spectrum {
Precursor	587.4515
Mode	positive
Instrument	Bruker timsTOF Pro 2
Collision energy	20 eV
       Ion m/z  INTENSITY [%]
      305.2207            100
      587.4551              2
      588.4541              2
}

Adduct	[2M+Na]+
Formula	C16H30N2O2
Fragments	305.2207 C16H30N2NaO2+
